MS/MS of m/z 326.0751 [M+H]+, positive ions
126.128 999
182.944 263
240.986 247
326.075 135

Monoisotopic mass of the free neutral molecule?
325.0677
Which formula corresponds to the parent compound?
C15H20BrNO2
What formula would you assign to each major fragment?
240.986 C10H10BrO2+, 182.944 C7H4BrO+, 126.128 C8H16N+
Canonical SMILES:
CC(CN1CCCCC1)OC(=O)c1ccccc1Br
Instrument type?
Orbitrap ID-X
Which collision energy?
30% (normalized)
